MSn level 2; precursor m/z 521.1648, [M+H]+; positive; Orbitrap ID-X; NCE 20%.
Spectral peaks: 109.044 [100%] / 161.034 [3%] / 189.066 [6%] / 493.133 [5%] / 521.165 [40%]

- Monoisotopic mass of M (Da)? 520.1581
- Identify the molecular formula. C27H25FN4O4S
- Give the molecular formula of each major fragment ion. 493.133 C25H22FN4O4S+, 109.044 C7H6F+
- Losses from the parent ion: C2H4 (ethylene) to 493.133
- Class-specific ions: 109.044 = fluorobenzyl
- Top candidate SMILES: CCOC(=O)c1ccc(-n2cc(Cc3cnc(OCC)nc3)c(=O)nc2SCc2ccc(F)cc2)cc1
